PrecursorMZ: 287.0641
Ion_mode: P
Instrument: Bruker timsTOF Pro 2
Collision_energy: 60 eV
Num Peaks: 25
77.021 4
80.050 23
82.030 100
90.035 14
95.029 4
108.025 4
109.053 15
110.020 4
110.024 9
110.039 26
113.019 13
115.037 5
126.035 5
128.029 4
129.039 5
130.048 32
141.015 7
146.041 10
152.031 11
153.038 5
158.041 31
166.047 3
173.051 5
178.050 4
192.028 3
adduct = [M+H]+
candidate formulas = C7H15FN4O3S2 (-0.5 ppm), C12H9F3N2O3 (+1.0 ppm), C17H12ClFO (+2.6 ppm), C12H12ClF5 (+7.2 ppm), C7H12F2N4O4S (+7.3 ppm); 46 CHNOPSFCl formulas within 10 ppm
formula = C12H9F3N2O3
smiles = O=C(Cc1ccon1)Nc1ccc(O)c(C(F)(F)F)c1
name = N-[4-hydroxy-3-(trifluoromethyl)phenyl]-2-(1,2-oxazol-3-yl)acetamide
